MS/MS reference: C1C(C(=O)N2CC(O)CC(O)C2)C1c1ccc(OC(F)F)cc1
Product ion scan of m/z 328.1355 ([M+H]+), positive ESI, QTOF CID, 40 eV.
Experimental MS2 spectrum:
          m/z    Height [%]           Ion
       80.050             5        C5H6N+
       82.066            34        C5H8N+
      100.076            52      C5H10NO+
      115.055            89
      118.087            30     C5H12NO2+
      133.065            36
      135.061             9
      143.050            86       C10H7O+
      161.060           100
      163.056             7
      171.046            24
      183.063            15     C10H9F2O+
      191.051            27
      193.046            11     C11H7F2O+
      211.057            17    C11H9F2O2+
      221.053             6
